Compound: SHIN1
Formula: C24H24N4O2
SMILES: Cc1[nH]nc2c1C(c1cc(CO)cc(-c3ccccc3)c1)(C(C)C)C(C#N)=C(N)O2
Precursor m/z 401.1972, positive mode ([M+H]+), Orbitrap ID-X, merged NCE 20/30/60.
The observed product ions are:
strong (>30%): 111.0550 125.0707 179.0857 [C14H11+] 204.0937 [C16H12+] 219.1173 [C17H15+] 317.1653 [C21H21N2O+] 340.1322 [C23H18NO2+] 383.1873 [C24H23N4O+] 401.1981 [C24H25N4O2+]
medium (5-30%): 99.0551 [C4H7N2O+] 151.0866 [C8H11N2O+] 178.0779 [C14H10+] 203.0857 [C16H11+] 205.1015 [C16H13+] 285.1394 [C20H17N2+] 318.1731 [C21H22N2O+]
